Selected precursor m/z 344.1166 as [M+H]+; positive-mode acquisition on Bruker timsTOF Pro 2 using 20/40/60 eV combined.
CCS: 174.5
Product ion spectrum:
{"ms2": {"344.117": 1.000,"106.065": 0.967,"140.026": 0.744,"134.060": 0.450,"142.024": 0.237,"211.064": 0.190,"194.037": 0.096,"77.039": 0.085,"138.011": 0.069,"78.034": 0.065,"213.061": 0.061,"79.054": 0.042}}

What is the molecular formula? C18H18ClN3O2
2D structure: O=C(CCc1ccncc1)NC1CCN(c2ccc(Cl)cc2)C1=O
